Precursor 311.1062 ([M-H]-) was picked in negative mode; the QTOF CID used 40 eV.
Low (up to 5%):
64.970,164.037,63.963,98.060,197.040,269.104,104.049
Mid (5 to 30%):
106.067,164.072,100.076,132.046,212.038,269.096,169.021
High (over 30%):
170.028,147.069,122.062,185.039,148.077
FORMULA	C14H20N2O4S
SMILES	CC(=O)Nc1ccc(C)c(S(=O)(=O)N2CCCC2CO)c1
